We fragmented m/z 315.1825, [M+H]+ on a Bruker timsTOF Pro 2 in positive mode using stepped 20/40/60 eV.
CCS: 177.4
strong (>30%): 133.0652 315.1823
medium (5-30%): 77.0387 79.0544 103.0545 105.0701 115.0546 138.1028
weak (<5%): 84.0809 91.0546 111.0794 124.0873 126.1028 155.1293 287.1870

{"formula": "C17H22N4O2", "smiles": "c1ccc2c(c1)C(C(=O)NCc1nnc(C(C)C)n1C)OCC2", "name": "N-{[4-methyl-5-(propan-2-yl)-4H-1,2,4-triazol-3-yl]methyl}-3,4-dihydro-1H-2-benzopyran-1-carboxamide"}
